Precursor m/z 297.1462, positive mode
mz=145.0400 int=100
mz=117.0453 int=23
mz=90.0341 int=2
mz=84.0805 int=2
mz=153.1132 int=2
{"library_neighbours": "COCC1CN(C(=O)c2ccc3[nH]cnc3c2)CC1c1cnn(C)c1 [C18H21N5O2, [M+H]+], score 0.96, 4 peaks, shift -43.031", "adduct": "[M+H]+", "neutral_mass": "296.1386", "candidate_formulas": "C15H16N6O (+1.2 ppm), C14H29ClS2 (-3.4 ppm), C14H26ClFOS (+4.2 ppm), C11H22ClFN4O2 (-8.8 ppm), C8H21N6O4P (+9.2 ppm); 29 CHNOPSFCl formulas within 10 ppm", "formula": "C15H16N6O", "fragments": "145.0400 C8H5N2O+; 117.0453 C7H5N2+", "smiles": "O=C(c1cccc2[nH]cnc12)N1CCCCC1c1nc[nH]n1", "name": "4-[2-(1H-1,2,4-triazol-3-yl)piperidine-1-carbonyl]-1H-1,3-benzodiazole", "instrument": "Bruker timsTOF Pro 2", "collision_energy": "40 eV", "ccs": "167.9"}
